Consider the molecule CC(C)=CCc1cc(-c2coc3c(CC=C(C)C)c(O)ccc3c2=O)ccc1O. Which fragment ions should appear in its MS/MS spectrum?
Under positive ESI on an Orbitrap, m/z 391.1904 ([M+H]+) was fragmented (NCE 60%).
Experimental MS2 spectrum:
41.039 7 C3H5+
69.070 41 C5H9+
131.049 8 C9H7O+
149.023 6
152.062 3
165.070 5 C13H9+
167.086 4 C13H11+
195.044 4 C13H7O2+
195.080 3 C14H11O+
197.060 4 C13H9O2+
207.044 5 C14H7O2+
223.076 10 C15H11O2+
239.070 7 C15H11O3+
251.070 42 C16H11O3+
267.065 100 C16H11O4+
279.066 36 C17H11O4+
